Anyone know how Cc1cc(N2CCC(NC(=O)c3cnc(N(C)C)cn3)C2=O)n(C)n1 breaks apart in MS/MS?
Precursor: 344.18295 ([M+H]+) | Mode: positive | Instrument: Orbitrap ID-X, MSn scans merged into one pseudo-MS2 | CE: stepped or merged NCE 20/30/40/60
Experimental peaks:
168.07671/0.154 152.11820/0.224 150.10250/0.074
150.06614/0.322 140.08178/0.285 124.08686/0.175
95.06032/0.515 80.03685/1.000 54.03382/0.036
53.02602/0.179 52.01822/0.058 42.03387/0.099
